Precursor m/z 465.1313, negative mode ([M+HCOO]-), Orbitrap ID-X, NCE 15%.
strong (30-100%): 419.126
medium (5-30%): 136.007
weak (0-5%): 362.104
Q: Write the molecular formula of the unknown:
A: C18H23F3N2O4S
Q: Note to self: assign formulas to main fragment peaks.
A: 419.126 C18H22F3N2O4S-
Q: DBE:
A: 7
Q: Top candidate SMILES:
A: CNC(=O)CS(=O)(=O)C1CCN(C(=O)CCc2ccc(C(F)(F)F)cc2)CC1
